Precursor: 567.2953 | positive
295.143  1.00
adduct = [2M+Na]+
neutral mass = 272.1525
formula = C16H20N2O2
precursor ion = C32H40N4NaO4+
fragments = 295.143 C16H20N2NaO2+
instrument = Bruker timsTOF Pro 2
collision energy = 60 eV
ccs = 232.2
